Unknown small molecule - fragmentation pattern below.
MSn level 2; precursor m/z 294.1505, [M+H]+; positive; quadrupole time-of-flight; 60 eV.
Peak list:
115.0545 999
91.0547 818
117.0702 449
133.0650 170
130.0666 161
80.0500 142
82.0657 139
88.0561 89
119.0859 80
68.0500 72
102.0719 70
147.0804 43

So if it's [M+H]+, the molecule itself is 294.1505 - 1.0073 = 293.1432 Da.
With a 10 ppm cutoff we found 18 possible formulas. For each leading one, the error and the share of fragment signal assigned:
C16H20FNO3 +1.7 ppm, 100%
C12H19N7S +3.3 ppm, 95%
C19H19NO2 +5.6 ppm, 95%
C14H17F2N5 -6.7 ppm, 100%
C14H20ClN5 +8.5 ppm, 95%
Coverage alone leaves C16H20FNO3 and C14H17F2N5 tied. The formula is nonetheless C16H20FNO3 (+1.7 ppm, RDBE 7).
Fragment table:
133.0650 C9H9O+, loss of C7H12FNO2
130.0666 C6H9FNO+, loss of C10H12O2
117.0702 C9H9+, loss of C7H12FNO3
115.0545 C9H7+, loss of C7H14FNO3
91.0547 C7H7+, loss of C9H14FNO3; benzyl/tropylium
82.0657 C5H8N+, loss of C11H13FO3
80.0500 C5H6N+, loss of C11H15FO3
Possible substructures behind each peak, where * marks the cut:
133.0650 *Oc1ccc2c(c1)CCC2
117.0702 *c1ccc2c(c1)CCC2
115.0545 *c1ccc2c(c1)CCC2
Result: 2-(2,3-dihydro-1H-inden-5-yloxy)-1-[(2S,4S)-4-fluoro-2-(hydroxymethyl)pyrrolidin-1-yl]ethan-1-one | C16H20FNO3 | O=C(COc1ccc2c(c1)CCC2)N1CC(F)CC1CO
